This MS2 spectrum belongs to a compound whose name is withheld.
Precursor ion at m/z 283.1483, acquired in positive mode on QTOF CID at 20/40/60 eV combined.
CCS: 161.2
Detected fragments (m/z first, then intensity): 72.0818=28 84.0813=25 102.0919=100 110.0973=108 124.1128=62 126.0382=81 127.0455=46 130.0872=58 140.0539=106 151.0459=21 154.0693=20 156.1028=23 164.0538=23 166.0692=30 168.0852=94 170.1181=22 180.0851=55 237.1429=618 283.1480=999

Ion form [M+H]+; neutral M computed as 283.1483 - 1.0073 = 282.1410.
10 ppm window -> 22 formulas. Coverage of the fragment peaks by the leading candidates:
C14H22N2O2S +2.9 ppm, 100%
C11H20F2N2O4 +6.8 ppm, 69%
C7H19FN8OS +8.4 ppm, 50%
C9H20F2N6S -9.9 ppm, 83%
m/z 130.0872 -> C6H12NO2+ (from C14H22N2O2S); no match within C9H20F2N6S.
Since C14H22N2O2S explains more fragment intensity than any rival, it was chosen (+2.9 ppm, RDBE 5).
Explaining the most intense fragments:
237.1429 C13H21N2S+, loss of formic acid (or H2O + CO) (CH2O2)
180.0851 C10H14NS+, loss of C4H9NO2
168.0852 C9H14NS+, loss of C5H9NO2
140.0539 C7H10NS+, loss of C7H13NO2
130.0872 C6H12NO2+, loss of C8H11NS
126.0382 C6H8NS+, loss of C8H15NO2
124.1128 C8H14N+, loss of C6H9NO2S
110.0973 C7H12N+, loss of C7H11NO2S
102.0919 C5H12NO+, loss of C9H11NOS
Assign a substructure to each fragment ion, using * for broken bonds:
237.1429 *C(CC)N1CCCC(c2nc(C)c(C)s2)C1
180.0851 *CCCC(C*)c1nc(C)c(C)s1
126.0382 *C(*)c1nc(C)c(C)s1
124.1128 *C1CCCN(C(*)CC)C1
With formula C14H22N2O2S, the structure that explains the spectrum is CCC(C(=O)O)N1CCCC(c2nc(C)c(C)s2)C1.
